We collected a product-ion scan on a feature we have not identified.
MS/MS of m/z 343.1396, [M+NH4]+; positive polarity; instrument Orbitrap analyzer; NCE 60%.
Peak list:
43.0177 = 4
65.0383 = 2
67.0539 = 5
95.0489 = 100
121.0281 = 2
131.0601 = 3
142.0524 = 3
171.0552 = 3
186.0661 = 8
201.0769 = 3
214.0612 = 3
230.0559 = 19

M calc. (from [M+NH4]+): 343.1396 - 18.0338 = 325.1058 Da
5 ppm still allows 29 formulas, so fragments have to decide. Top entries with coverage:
C15H17F2N3OS -0.8 ppm, 98%
C17H15N3O4 -1.5 ppm, 100%
C10H12FN9O3 +3.3 ppm, 100%
C10H15N9O2S -3.6 ppm, 100%
Rather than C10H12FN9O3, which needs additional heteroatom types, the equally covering C17H15N3O4 is selected (-1.5 ppm, RDBE 12).
Peak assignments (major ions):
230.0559 C11H8N3O3+, loss of C6H11NO
214.0612 C11H8N3O2+, loss of C6H11NO2
186.0661 C10H8N3O+, loss of C7H11NO3
95.0489 C6H7O+, loss of C11H12N4O3
67.0539 C5H7+, loss of C12H12N4O4
43.0177 C2H3O+, loss of C15H16N4O3
The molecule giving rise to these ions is Cc1ccc(CC(=O)Nc2cccc(-n3ccc(C(=O)O)n3)c2)o1 (C17H15N3O4).
